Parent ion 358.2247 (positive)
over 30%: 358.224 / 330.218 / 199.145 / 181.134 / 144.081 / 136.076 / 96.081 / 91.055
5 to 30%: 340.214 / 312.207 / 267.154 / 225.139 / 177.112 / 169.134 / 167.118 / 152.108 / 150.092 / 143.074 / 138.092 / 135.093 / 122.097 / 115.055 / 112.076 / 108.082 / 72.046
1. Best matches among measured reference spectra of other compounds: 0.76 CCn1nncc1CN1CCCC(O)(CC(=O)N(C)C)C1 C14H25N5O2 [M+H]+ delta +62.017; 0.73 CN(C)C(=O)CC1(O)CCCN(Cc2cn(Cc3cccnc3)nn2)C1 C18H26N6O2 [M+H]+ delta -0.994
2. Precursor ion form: [M+H]+
3. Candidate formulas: C19H27N5O2 (+2.7 ppm), C19H35NOS2 (+4.0 ppm), C16H33F2NO3S (+7.0 ppm), C13H32ClN5O4 (+8.8 ppm); 29 CHNOPSFCl formulas within 10 ppm
4. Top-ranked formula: C19H27N5O2
5. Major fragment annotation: 340.214 C19H26N5O+; 199.145 C10H19N2O2+; 181.134 C10H17N2O+; 169.134 C9H17N2O+; 136.076 C8H10NO+; 112.076 C6H10NO+; 96.081 C6H10N+; 91.055 C7H7+
6. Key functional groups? amide; alcohol; tertiary amine; benzene ring; piperidine
7. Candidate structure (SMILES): CN(C)C(=O)CC1(O)CCCN(Cc2cnnn2Cc2ccccc2)C1
8. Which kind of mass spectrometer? Bruker timsTOF Pro 2
9. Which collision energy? stepped 20/40/60 eV
10. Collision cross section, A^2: 182.5
